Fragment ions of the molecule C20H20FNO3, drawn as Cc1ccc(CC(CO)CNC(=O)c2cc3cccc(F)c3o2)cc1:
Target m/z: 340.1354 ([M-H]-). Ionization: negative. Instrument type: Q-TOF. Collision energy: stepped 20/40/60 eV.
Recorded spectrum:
135.0250=99
145.0665=8
147.0813=100
183.0126=3
204.0978=5
220.1485=3
340.1377=16
CCS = 199.3
